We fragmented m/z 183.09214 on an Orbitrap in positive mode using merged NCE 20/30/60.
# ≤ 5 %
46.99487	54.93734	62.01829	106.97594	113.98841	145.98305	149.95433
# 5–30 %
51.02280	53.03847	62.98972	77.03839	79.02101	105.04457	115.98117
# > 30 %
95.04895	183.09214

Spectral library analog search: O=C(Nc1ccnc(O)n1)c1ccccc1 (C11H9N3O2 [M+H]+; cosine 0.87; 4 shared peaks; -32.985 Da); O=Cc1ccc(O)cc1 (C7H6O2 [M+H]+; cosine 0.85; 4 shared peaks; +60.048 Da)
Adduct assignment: [M+H]+
Suggest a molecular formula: C12H10N2
Note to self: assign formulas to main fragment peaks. 105.04457 C6H5N2+, 77.03839 C6H5+
Anything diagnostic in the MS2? 77.03839 = phenyl
Assigned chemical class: Organoheterocyclic compounds / Azobenzenes
Tentative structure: c1ccc(N=Nc2ccccc2)cc1
Record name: azobenzene
